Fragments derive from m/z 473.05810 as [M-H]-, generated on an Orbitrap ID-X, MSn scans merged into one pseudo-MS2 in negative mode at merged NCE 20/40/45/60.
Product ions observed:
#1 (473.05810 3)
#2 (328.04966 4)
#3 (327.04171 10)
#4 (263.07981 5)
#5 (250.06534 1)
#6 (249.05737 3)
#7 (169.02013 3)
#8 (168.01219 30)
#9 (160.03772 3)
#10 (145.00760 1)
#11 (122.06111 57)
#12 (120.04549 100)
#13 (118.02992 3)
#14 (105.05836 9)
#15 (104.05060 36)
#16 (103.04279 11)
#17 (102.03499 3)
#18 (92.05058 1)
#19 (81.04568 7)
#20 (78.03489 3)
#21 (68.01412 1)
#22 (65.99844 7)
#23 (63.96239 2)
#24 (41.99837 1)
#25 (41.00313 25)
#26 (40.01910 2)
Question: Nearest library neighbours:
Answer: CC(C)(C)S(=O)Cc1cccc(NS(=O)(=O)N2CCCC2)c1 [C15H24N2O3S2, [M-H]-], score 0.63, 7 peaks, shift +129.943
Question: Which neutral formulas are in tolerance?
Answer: C29H15FN2S2 (-1.5 ppm), C18H17F3N4O4S2 (+2.2 ppm), C13H24F2O12S2 (-5.0 ppm); 242 CHNOPSFCl formulas within 5 ppm
Question: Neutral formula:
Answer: C18H17F3N4O4S2
Question: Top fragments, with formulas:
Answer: 168.01219 C7H6NO2S-, 104.05060 C7H6N-, 81.04568 C4H5N2-
Question: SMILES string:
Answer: Cc1ccc(NS(=O)(=O)c2ccn(C)n2)cc1S(=O)(=O)Nc1cccc(C(F)(F)F)c1
